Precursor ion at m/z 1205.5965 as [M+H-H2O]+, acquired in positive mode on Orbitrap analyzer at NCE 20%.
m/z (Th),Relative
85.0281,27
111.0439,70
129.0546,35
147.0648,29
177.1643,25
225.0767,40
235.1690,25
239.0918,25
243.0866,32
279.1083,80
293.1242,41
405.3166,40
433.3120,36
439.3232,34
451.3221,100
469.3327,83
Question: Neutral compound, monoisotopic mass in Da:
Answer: 1222.5982
Question: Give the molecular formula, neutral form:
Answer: C58H94O27
Question: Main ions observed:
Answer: 293.1242 C12H21O8+; 279.1083 C11H19O8+; 111.0439 C6H7O2+
Question: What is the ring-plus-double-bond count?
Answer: 12
Question: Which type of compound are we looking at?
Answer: Terpene glycosides
Question: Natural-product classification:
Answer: Terpenoids / Triterpenoids
Question: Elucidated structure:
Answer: CC1OC(OC2C(O)COC(OC3C(C)OC(OC4C(OC(=O)C56CCC(C)(C)CC5C5=CCC7C8(C)CC(O)C(OC9OC(CO)C(O)C(O)C9O)C(C)(CO)C8C(O)CC7(C)C5(C)CC6)OCC(O)C4O)C(O)C3O)C2O)C(O)C(O)C1O
Question: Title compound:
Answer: Mi-saponin A
